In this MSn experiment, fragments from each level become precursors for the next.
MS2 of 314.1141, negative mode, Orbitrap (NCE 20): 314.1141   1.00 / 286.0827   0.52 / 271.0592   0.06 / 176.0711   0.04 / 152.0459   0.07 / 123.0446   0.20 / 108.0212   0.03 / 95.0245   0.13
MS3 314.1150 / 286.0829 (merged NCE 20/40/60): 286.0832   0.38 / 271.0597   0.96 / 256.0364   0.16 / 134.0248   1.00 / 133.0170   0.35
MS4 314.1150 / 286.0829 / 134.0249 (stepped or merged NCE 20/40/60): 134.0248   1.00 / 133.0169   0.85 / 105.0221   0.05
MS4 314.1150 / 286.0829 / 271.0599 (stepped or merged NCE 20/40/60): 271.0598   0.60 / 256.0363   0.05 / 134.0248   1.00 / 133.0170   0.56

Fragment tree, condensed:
C16H16N3O4-, minus C2H4 gives C14H12N3O4-, minus CH3 gives C13H9N3O4-
Question: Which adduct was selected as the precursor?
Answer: [M-H]-
Question: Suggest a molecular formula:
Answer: C16H17N3O4
Question: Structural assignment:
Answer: COc1ccc2c(c1)C(NC(=O)c1cnc(OC)nc1)CCO2
